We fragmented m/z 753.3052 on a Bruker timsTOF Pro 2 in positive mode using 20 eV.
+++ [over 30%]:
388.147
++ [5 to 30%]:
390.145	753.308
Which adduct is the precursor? [2M+Na]+
Determine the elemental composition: C18H24FN3O2S
Which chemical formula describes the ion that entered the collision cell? C36H48F2N6NaO4S2+
